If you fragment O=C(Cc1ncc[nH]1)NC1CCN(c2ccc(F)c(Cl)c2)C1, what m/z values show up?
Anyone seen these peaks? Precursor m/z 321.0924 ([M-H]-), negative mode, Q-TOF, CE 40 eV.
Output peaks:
79.031 [4.0] "C4H3N2-"
81.046 [100.0]
105.033 [3.3]
107.026 [17.5]
124.051 [4.2] "C5H6N3O-"
144.001 [13.7] "C6H4ClFN-"
164.083 [4.9] "C8H10N3O-"
321.092 [10.5] "C15H15ClFN4O-"
CCS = 179.2
